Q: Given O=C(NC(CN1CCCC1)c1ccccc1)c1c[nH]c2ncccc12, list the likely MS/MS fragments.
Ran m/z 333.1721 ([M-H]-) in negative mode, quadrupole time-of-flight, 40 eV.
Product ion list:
116.038 32,
117.045 33,
144.033 100,
249.089 2
CCS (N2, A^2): 194.9
